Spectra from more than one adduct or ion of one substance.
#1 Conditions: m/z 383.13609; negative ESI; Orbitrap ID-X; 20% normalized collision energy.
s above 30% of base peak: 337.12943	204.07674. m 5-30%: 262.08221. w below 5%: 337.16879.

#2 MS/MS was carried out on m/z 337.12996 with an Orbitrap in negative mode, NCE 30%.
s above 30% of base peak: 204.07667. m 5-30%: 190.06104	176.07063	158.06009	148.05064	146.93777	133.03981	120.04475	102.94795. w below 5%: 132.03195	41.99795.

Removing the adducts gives 338.1379 from 383.13609 as [M+HCOO]-; 338.1372 from 337.12996 as [M-H]-.
FORMULA	C18H18N4O3
FRAGMENTS	from the [M-H]- precursor, 204.07667 C10H10N3O2-; 190.06104 C9H8N3O2-; 148.05064 C7H6N3O-; 133.03981 C7H5N2O-; 120.04475 C7H6NO-
NAME	2-[5-(5-ETHYL-1,3,4-OXADIAZOL-2-YL)-2-OXO-1,2-DIHYDROPYRIDIN-1-YL]-N-(4-METHYLPHENYL)ACETAMIDE
SMILES	CCc1nnc(-c2ccc(=O)n(CC(=O)Nc3ccc(C)cc3)c2)o1
